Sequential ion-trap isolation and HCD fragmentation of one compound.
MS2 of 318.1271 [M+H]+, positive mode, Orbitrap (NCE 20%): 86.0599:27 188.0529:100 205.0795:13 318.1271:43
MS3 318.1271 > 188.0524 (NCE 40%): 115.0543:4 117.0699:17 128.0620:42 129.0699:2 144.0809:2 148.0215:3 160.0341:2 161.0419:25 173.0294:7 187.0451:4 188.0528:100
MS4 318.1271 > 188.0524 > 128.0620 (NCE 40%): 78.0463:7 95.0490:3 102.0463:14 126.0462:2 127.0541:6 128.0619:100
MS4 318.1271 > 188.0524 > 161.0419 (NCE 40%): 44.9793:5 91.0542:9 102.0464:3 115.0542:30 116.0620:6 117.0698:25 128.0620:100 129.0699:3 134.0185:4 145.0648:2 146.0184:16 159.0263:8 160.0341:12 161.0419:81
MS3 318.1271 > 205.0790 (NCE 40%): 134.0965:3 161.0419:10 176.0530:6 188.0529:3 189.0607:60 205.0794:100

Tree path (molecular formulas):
C16H20N3O2S+ -(C5H10N2O2)-> C11H10NS+ -(CHN)-> C10H9S+
C16H20N3O2S+ -(C5H7NO2)-> C11H13N2S+
{"formula": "C16H19N3O2S", "smiles": "Cc1ncsc1-c1ccc(CNC(=O)C2CC(O)CN2)cc1"}
